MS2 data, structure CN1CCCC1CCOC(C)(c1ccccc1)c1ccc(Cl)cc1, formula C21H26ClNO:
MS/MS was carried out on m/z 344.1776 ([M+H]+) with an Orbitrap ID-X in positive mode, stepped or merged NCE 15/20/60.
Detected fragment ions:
# S [over 30%]
130.1223 [C7H16NO+] / 215.0621 [C14H12Cl+]
# M [5 to 30%]
103.0540 [C8H7+] / 137.0151 [C8H6Cl+] / 165.0698 [C13H9+] / 178.0777 [C14H10+] / 179.0854 [C14H11+] / 180.0932 [C14H12+]
# W [up to 5%]
102.0462 [C8H6+] / 344.1782 [C21H27ClNO+]
